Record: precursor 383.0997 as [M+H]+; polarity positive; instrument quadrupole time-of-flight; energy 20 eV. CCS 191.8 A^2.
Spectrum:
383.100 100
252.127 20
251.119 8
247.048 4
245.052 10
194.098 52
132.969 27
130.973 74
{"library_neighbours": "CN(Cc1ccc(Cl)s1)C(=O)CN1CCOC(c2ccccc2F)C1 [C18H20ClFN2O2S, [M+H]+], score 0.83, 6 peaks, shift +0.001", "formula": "C18H20ClFN2O2S", "fragments": "252.127 C13H17FN2O2+, 251.119 C13H16FN2O2+, 194.098 C11H13FNO+", "smiles": "CN(Cc1ccc(Cl)s1)C(=O)CN1CCOC(c2ccc(F)cc2)C1", "name": "N-[(5-chlorothiophen-2-yl)methyl]-2-[2-(4-fluorophenyl)morpholin-4-yl]-N-methylacetamide"}
